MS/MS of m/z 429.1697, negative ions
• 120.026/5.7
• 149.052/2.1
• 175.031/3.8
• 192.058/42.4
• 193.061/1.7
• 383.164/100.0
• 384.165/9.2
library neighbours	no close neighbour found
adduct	[M+HCOO]-
formula	C19H21FN6O2
smiles	CN1C(=O)CCC(NC(=O)NCc2ccc(C#N)c(F)c2)C1c1ccnn1C
instrument	Bruker timsTOF Pro 2
collision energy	stepped 20/40/60 eV
ccs	201.5
